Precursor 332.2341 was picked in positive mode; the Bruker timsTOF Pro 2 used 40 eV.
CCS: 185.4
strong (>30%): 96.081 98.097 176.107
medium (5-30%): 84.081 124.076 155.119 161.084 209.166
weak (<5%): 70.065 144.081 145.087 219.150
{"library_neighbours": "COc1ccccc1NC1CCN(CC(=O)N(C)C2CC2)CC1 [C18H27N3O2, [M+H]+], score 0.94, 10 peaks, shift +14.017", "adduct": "[M+H]+", "formula": "C19H29N3O2", "fragments": "209.166 C12H21N2O+, 176.107 C11H14NO+, 161.084 C10H11NO+, 155.119 C8H15N2O+, 124.076 C7H10NO+, 98.097 C6H12N+, 96.081 C6H10N+, 84.081 C5H10N+", "groups": "amide; methoxy; tertiary amine; aniline nitrogen; benzene ring; piperidine", "name": "2-{4-[(2-methoxyphenyl)amino]piperidin-1-yl}-1-(piperidin-1-yl)ethan-1-one", "smiles": "COc1ccccc1NC1CCN(CC(=O)N2CCCCC2)CC1"}
